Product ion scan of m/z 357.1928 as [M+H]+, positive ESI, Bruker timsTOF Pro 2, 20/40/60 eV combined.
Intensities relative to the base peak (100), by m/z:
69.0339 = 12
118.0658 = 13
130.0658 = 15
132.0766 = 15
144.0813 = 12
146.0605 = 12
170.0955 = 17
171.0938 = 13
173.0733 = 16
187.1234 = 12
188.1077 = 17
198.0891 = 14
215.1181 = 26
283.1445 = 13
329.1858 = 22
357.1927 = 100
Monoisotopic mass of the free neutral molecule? 356.1848. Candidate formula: C19H24N4O3. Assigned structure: CCOC1COCC1n1cc(C(=O)N2c3ccccc3CC2(C)C)nn1. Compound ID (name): 1-{1-[(3R,4S)-4-ethoxyoxolan-3-yl]-1H-1,2,3-triazole-4-carbonyl}-2,2-dimethyl-2,3-dihydro-1H-indole.
